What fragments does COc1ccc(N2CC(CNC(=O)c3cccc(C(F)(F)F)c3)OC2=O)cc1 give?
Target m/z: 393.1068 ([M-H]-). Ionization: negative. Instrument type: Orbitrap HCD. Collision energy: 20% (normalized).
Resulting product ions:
#m/z (Th);norm. int. %
107.0370;31.5
122.0605;53.9
188.0319;34.1
226.0475;18.6
227.0554;7.3
294.0742;2.7
349.1159;100.0
